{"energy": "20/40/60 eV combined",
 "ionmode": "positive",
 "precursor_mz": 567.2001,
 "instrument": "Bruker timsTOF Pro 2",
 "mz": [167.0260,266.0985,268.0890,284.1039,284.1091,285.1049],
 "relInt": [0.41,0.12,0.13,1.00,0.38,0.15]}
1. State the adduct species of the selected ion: [2M+H]+
2. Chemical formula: C14H18ClNO3
3. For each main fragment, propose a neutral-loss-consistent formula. 284.1039 C14H19ClNO3+, 167.0260 C9H8ClO+
4. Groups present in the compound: carboxylic acid, amide, benzene ring, aryl chloride
5. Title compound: 3-[(2-chloro-4,5-dimethylphenyl)formamido]-2-methylbutanoic acid
6. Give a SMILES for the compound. C(C)(C(=O)O)C(C)NC(=O)c1cc(C)c(C)cc1Cl
